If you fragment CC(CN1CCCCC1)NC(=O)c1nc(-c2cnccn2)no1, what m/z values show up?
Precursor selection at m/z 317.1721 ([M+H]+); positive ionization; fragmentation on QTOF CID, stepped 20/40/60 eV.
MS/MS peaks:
(79.0295,3)
(84.0814,3)
(113.0717,5)
(126.1284,38)
(169.1343,100)
(232.0842,3)
(317.1717,53)
